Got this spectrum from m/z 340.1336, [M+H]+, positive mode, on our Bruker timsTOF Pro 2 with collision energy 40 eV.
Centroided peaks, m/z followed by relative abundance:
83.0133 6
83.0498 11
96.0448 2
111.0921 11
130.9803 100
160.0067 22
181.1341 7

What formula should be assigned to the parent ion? C15H22N3O4S+
Peak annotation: 181.1341 C10H17N2O+; 160.0067 C5H6NO3S+; 130.9803 C4H3O3S+; 111.0921 C6H11N2+; 83.0498 C5H7O+
Which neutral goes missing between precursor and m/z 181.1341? C5H5NO3S
Formula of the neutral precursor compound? C15H21N3O4S
Which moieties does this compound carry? sulfonamide; furan; pyrazole
Write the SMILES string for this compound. Cc1nn(C)c(C)c1C1OCCC1CNS(=O)(=O)c1ccco1
